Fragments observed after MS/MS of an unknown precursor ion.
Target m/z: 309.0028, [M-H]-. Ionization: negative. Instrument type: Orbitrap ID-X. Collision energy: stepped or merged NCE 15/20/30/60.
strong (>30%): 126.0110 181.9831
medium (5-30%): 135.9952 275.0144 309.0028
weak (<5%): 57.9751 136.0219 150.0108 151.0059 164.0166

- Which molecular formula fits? C14H12Cl2N2S
- Annotation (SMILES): S=C(NCc1cccc(Cl)c1)Nc1ccc(Cl)cc1
- Which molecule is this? N-(3-chlorobenzyl)-N'-(4-chlorophenyl)thiourea
